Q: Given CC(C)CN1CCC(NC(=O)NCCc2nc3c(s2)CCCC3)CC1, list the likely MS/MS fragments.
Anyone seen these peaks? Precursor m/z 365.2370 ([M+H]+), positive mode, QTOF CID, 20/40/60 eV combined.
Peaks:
Ion m/z,Abund
84.081,10
140.144,14
154.069,12
166.069,19
183.095,28
183.150,100
209.074,26
365.237,22
Ion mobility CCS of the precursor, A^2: 193.7
